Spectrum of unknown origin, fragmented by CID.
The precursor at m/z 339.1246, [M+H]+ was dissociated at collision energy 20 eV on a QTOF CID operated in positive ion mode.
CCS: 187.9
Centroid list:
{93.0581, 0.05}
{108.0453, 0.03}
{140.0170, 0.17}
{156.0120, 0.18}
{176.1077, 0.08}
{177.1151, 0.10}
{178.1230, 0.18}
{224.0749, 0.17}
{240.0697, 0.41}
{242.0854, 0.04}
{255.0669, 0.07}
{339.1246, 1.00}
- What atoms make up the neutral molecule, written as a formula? C13H18N6O3S
- Name: 3-methyl-N-{4-[(2-methyl-2H-1,2,3,4-tetrazol-5-yl)sulfamoyl]phenyl}butanamide
- Elucidated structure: CC(C)CC(=O)Nc1ccc(S(=O)(=O)Nc2nnn(C)n2)cc1
